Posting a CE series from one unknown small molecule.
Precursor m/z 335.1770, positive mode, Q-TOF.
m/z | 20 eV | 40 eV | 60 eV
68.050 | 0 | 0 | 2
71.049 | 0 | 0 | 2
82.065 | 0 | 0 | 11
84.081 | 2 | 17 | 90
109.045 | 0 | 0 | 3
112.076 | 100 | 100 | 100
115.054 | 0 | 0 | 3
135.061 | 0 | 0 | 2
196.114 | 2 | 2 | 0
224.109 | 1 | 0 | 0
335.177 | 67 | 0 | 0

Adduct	[M+H]+
Formula	C18H23FN2O3
Smiles	CC1C(c2cccc(F)c2)OCCN1C(=O)C1CCCC(=O)N1C
